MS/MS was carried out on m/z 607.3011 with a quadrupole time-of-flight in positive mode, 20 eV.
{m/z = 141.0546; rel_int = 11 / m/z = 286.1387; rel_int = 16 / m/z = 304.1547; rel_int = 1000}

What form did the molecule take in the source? [2M+H]+. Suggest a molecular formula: C17H21NO4. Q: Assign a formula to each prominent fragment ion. 304.1547 C17H22NO4+. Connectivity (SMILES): O=C(NC1CC(c2ccccc2)C1)C1=CC(O)C(O)C(O)C1.
